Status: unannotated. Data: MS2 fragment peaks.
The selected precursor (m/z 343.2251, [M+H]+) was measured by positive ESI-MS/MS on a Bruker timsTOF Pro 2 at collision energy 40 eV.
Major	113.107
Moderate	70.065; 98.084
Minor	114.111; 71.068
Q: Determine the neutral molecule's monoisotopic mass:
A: 342.2168
Q: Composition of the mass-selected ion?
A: C18H27N6O+
Q: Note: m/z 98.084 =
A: C5H10N2+
Q: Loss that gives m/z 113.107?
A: C12H14N4O
Q: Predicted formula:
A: C18H26N6O
Q: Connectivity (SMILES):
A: CN1CCN(CC(=O)N2CCN(c3cccc4[nH]ncc34)CC2)CC1
